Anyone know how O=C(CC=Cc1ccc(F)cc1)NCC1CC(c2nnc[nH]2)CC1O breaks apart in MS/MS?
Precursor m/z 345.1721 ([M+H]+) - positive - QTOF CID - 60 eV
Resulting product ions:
148.088	100
145.046	26	C10H6F+
135.061	88	C9H8F+
133.064	51
133.046	50	C9H6F+
120.057	61
115.055	87
109.046	63	C7H6F+
